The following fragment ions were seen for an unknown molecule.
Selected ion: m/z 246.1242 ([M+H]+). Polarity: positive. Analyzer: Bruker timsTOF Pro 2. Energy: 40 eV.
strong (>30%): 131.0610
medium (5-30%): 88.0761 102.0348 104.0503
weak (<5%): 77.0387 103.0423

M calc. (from [M+H]+): 246.1242 - 1.0073 = 245.1169 Da
Within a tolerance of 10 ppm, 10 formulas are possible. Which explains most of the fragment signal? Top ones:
C5H17ClFN7O +0.9 ppm, 10%
C13H15N3O2 +2.0 ppm, 100%
C10H16FN3O3 -2.6 ppm, 10%
C11H20NO3P -4.7 ppm, 10%
C8H16ClN7 +5.5 ppm, 10%
best_formula=C13H15N3O2 ppm_error=+2.0 rdbe=8
Fragment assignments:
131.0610 C8H7N2+, loss of C5H9NO2
104.0503 C7H6N+, loss of C6H10N2O2
102.0348 C7H4N+, loss of C6H12N2O2
88.0761 C4H10NO+, loss of C9H6N2O
77.0387 C6H5+, loss of C7H11N3O2; phenyl
The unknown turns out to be 3-{[2-(morpholin-4-yl)-2-oxoethyl]amino}benzonitrile; its formula is C13H15N3O2 and its SMILES is N#Cc1cccc(NCC(=O)N2CCOCC2)c1.
